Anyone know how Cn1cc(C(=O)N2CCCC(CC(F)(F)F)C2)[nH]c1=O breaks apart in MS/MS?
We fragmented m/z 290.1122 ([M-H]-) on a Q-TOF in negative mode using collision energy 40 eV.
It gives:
HIGH [>30%]: 250.099 [C12H13FN3O2-]; 230.091 [C10H11F3N3-]; 187.042; 149.072; 97.041 [C4H5N2O-]
MID [5-30%]: 230.100; 230.086 [C10H12F2N2O2-]; 228.075 [C10H9F3N3-]; 204.079 [C10H10N3O2-]; 202.100; 200.091; 194.078; 169.077; 146.062; 116.049; 106.067; 106.065 [C7H8N-]; 102.037; 68.994 [CF3-]
LOW [<5%]: 228.081
Ion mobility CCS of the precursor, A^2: 165.5
